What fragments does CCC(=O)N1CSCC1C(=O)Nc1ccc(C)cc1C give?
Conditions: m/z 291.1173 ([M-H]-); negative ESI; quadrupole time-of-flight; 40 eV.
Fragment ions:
Big peaks (above 30% of base peak): 189.103 [C11H13N2O-] 120.082 [C8H10N-]
Mid-size peaks (5-30%): 98.061 [C5H8NO-] 84.975 [C3HOS-]
Small peaks (below 5%): 206.067 [C11H12NOS-] 201.104 [C12H13N2O-] 161.109 [C10H13N2-] 176.109 [C11H14NO-] 112.040 [C5H6NO2-] 175.088 [C10H11N2O-]
Collision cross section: 182.3
